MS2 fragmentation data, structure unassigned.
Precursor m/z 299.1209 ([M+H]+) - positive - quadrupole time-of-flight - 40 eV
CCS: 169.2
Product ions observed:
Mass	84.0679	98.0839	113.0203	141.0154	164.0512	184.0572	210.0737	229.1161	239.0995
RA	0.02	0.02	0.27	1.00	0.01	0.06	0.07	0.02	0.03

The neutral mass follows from [M+H]+ as 299.1209 - 1.0073 = 298.1136 Da.
Even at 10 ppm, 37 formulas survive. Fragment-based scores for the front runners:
C9H14N8O4 -0.6 ppm, 100%
C9H22N4O3S2 +1.0 ppm, 99%
C14H16F2N2O3 +2.4 ppm, 100%
Fragment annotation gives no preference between C14H16F2N2O3 and C9H14N8O4; C14H16F2N2O3 is the formula (+2.4 ppm, RDBE 7).
Peak-by-peak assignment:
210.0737 C11H10F2NO+, loss of C3H7NO2
184.0572 C9H8F2NO+, loss of C5H9NO2
141.0154 C7H3F2O+, loss of C7H14N2O2
113.0203 C6H3F2+, loss of C8H14N2O3
Matched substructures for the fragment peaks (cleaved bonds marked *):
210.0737 *CCN(CC*)C(=O)c1cc(F)cc(F)c1
141.0154 *C(=O)c1cc(F)cc(F)c1
113.0203 *c1cc(F)cc(F)c1
We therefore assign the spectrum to COCC(=O)N1CCN(C(=O)c2cc(F)cc(F)c2)CC1, a compound of formula C14H16F2N2O3.
